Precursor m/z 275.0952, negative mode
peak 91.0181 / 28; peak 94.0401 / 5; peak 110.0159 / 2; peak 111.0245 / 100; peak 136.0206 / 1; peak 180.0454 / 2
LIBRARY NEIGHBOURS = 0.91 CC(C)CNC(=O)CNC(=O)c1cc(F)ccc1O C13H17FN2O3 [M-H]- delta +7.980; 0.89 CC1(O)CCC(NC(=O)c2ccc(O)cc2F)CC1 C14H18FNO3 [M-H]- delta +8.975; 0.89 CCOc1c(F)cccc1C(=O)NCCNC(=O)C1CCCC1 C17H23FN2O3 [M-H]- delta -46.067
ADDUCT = [M-H]-
CANDIDATE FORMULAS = C13H13FN4O2 (+0.8 ppm), C8H16F4N4S (-2.5 ppm), C12H17FO6 (+5.6 ppm), C8H16N6O3S (+7.3 ppm), C7H18ClFN4O4 (+8.7 ppm); 29 CHNOPSFCl formulas within 10 ppm
FORMULA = C13H13FN4O2
SMILES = CC1c2nncn2CCN1C(=O)c1cccc(F)c1O
INSTRUMENT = Bruker timsTOF Pro 2
COLLISION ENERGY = 60 eV
CCS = 169.4
